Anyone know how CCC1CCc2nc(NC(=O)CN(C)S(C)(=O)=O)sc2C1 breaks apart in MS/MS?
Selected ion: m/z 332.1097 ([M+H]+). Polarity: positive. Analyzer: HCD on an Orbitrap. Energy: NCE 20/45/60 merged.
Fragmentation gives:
44.0493	41	C2H6N+
122.0268	50	C3H8NO2S+
127.0322	2	C5H7N2S+
139.0322	5	C6H7N2S+
168.0840	3	C9H14NS+
183.0950	44	C9H15N2S+
195.0950	39	C10H15N2S+
209.0744	9	C10H13N2OS+
252.1166	3	C12H18N3OS+
253.1247	3	C12H19N3OS+
254.1323	3	C12H20N3OS+
332.1096	100	C13H22N3O3S2+
